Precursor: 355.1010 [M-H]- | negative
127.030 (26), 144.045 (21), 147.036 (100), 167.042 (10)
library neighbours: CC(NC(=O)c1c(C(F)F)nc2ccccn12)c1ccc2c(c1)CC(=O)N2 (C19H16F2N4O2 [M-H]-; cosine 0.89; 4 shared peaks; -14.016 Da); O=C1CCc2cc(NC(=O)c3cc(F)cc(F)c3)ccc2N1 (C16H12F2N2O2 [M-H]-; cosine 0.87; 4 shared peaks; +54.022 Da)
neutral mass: 356.1085
formula: C18H14F2N4O2
precursor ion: C18H13F2N4O2-
fragments: 147.036 C8H4FN2-, 144.045 C9H6NO-, 127.030 C8H3N2-
smiles: O=C1Cc2cc(CNC(=O)c3c(C(F)F)nc4ccccn34)ccc2N1
instrument: Bruker timsTOF Pro 2
collision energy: 60 eV
ccs: 186.3
